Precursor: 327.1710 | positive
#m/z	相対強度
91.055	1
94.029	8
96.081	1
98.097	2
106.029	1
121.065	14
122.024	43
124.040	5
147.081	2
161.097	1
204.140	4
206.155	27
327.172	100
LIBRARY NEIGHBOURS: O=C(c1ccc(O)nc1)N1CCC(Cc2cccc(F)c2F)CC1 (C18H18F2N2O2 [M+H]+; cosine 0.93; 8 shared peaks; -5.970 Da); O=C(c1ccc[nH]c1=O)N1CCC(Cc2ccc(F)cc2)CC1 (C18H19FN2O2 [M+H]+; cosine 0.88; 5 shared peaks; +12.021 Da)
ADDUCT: [M+H]+
FORMULA: C19H22N2O3
GROUPS: amide, methoxy, benzene ring, pyridine, piperidine
SMILES: c1cc(C(=O)N2CCC(Cc3ccc(OC)cc3)CC2)cnc1O
INSTRUMENT: Bruker timsTOF Pro 2
COLLISION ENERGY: 20/40/60 eV combined
CCS: 184.8
